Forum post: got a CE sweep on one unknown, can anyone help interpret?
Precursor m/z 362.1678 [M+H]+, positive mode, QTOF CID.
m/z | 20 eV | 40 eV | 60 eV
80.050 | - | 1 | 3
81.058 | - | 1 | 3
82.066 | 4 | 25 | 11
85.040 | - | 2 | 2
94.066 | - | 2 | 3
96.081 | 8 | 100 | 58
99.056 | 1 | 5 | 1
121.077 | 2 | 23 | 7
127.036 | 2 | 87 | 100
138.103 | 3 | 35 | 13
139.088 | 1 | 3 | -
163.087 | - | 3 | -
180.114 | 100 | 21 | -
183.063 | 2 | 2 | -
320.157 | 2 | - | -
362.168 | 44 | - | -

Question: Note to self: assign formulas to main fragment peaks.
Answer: 127.036 C7H5F2+, 96.081 C6H10N+, 82.066 C5H8N+
Question: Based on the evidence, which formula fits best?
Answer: C19H21F2N3O2
Question: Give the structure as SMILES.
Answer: Cc1nnc(C23CCC2CCN3C(=O)CCCc2c(F)cccc2F)o1
